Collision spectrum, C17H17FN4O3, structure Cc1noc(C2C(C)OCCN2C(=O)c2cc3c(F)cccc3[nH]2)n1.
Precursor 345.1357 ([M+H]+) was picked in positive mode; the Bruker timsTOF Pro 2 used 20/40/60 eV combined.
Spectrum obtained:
strong (>30%): 162.0355 [C9H5FNO+]
medium (5-30%): 134.0404 [C8H5FN+] 107.0295 261.1045 [C14H14FN2O2+]
weak (<5%): 100.0761 [C5H10NO+]
CCS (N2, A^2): 179.7
